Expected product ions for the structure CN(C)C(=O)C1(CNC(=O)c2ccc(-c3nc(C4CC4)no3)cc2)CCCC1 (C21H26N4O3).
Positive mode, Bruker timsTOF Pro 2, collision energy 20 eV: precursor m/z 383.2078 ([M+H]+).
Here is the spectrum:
**S (above 30% of base peak)** 338.149 [C19H20N3O3+] 310.155 [C18H20N3O2+]
**M (5-30%)** 226.067
**W (below 5%)** 299.193
Ion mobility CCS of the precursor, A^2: 218.6
